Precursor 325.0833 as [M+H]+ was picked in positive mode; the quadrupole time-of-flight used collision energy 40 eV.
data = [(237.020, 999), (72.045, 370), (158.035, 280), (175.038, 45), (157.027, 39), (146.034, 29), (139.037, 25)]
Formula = C12H15F3N2O3S
Smiles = CN(C)C(=O)NCc1cc(C(F)(F)F)cc(S(C)(=O)=O)c1
